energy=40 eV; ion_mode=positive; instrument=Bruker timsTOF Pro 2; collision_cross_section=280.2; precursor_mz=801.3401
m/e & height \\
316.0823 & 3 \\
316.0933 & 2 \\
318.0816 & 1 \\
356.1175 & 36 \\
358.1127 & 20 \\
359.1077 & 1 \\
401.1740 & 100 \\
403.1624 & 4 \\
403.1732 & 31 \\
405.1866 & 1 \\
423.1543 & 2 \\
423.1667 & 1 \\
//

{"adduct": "[2M+H]+", "neutral_mass": "400.1666", "formula": "C21H25ClN4O2", "fragments": "401.1740 C21H26ClN4O2+", "rdbe": "11"}
